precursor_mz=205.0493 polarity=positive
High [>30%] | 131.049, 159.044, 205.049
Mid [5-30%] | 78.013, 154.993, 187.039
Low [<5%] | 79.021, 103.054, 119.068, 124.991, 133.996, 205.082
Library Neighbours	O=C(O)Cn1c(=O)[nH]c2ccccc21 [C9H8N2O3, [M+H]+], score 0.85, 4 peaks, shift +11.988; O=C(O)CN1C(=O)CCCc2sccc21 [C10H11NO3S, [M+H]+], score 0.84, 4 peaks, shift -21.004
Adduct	[M+H]+
Formula	C11H8O4
Smiles	c1ccc2c(=O)oc(C(=O)O)c(C)c2c1
Instrument	Orbitrap ID-X
Collision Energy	NCE 20%
